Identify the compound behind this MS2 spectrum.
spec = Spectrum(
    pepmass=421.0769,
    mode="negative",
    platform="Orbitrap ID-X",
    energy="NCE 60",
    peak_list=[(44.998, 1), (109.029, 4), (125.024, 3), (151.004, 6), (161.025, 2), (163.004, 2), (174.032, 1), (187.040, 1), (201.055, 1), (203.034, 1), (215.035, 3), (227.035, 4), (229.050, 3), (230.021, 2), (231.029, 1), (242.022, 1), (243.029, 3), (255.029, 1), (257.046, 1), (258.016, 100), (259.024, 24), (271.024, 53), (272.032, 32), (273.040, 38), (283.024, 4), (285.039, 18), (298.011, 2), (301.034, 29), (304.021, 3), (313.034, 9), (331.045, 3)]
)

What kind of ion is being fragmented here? [M-H]-. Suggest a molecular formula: C19H18O11. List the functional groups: phenol, alcohol, benzene ring. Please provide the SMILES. O=c1c2cc(O)c(O)cc2oc2c(C3OC(CO)C(O)C(O)C3O)c(O)cc(O)c12. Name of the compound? Isomangiferin.
